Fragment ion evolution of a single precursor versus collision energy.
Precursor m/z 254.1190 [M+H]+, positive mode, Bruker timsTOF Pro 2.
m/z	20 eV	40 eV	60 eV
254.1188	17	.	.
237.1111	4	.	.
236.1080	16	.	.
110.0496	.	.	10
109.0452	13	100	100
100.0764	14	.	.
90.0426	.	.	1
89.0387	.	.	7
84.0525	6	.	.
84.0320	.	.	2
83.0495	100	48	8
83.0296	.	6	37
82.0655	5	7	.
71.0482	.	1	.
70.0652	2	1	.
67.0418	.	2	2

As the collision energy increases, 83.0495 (C5H7O+) gives way to 109.0452 (C7H6F+) as the dominant ion.
Question: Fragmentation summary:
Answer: 236.1080 C13H15FNO2+, 109.0452 C7H6F+, 100.0764 C5H10NO+, 83.0495 C5H7O+
Question: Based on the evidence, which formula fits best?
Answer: C13H16FNO3
Question: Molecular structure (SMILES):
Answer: O=C(Cc1ccccc1F)NCC1(O)CCOC1
Question: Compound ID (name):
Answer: 2-(2-fluorophenyl)-N-[(3-hydroxyoxolan-3-yl)methyl]acetamide
